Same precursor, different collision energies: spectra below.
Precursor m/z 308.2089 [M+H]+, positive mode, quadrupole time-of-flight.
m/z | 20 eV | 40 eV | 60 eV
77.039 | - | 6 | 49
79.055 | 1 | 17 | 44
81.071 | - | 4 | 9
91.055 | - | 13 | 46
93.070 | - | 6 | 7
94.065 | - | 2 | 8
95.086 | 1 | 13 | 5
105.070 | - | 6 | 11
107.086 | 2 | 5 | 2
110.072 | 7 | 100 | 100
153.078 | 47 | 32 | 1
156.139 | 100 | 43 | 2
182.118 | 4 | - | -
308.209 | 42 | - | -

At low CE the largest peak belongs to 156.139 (C9H18NO+); by high CE, 110.072 (C5H8N3+) is largest.
Q: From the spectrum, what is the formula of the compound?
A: C15H25N5O2
Q: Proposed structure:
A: CCc1nc(CNC(=O)N2CC(COC)(C3CCC3)C2)n[nH]1
Q: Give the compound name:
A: 3-cyclobutyl-N-[(5-ethyl-1H-1,2,4-triazol-3-yl)methyl]-3-(methoxymethyl)azetidine-1-carboxamide
